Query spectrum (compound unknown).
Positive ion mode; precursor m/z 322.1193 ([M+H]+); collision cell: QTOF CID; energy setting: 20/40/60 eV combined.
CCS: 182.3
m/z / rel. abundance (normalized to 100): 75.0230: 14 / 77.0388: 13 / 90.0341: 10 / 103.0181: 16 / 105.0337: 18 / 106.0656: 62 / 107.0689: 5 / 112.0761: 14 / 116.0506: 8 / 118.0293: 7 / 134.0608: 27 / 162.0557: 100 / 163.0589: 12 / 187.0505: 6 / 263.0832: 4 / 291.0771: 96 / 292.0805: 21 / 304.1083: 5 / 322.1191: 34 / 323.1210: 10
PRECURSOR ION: C18H16N3O3+
FORMULA: C18H15N3O3
GROUPS: amide; benzene ring
SMILES: CNC(=O)c1cccc(C(=O)Nc2cc(-c3ccccc3)on2)c1
